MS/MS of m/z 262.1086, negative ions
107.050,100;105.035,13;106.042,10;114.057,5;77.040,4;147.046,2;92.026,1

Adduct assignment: [M-H]-. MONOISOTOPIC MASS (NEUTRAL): 263.1158. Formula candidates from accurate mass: C14H17NO4 (+0.5 ppm), C9H17F4NO3 (+5.4 ppm), C12H14FN5O (-9.0 ppm), C12H16F3NO2 (+9.7 ppm); 15 CHNOPSFCl formulas within 10 ppm. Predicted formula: C14H17NO4. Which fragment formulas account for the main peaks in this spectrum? 114.057 C5H8NO2-; 107.050 C7H7O-; 106.042 C7H6O-; 105.035 C7H5O-; 77.040 C6H5-. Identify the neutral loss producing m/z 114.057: C9H8O2. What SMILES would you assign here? OC(=O)C1CCCN1C(=O)COc1ccc(C)cc1. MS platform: Bruker timsTOF Pro 2. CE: 60 eV. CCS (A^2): 166.2.
